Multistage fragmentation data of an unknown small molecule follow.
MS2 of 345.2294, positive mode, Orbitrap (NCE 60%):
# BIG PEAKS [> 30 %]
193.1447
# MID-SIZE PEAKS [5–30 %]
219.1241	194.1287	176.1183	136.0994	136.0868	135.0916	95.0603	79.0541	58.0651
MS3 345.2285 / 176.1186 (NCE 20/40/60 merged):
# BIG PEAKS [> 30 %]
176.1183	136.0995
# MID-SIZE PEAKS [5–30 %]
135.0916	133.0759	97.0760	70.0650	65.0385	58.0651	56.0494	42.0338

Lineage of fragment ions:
C19H29N4O2+, minus C9H15NO2 gives C10H14N3+
adduct	[M+H]+
formula	C19H28N4O2
name	rac-(1R,2S)-N-[4-(4-methylpiperazin-1-yl)pyridin-2-yl]-2-(oxan-4-yl)cyclopropane-1-carboxamide
smiles	CN1CCN(c2ccnc(NC(=O)C3CC3C3CCOCC3)c2)CC1
